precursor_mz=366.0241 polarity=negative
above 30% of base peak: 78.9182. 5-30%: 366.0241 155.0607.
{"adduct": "[M-H]-", "formula": "C18H14BrN3O", "fragments": "78.9182 Br-", "smiles": "c1ccncc1-c1ccc(C(=O)NCc2ccccc2Br)cn1", "name": "N-[(2-BROMOPHENYL)METHYL]-[2,3'-BIPYRIDINE]-5-CARBOXAMIDE", "instrument": "Orbitrap ID-X", "collision_energy": "merged NCE 20/30/60"}
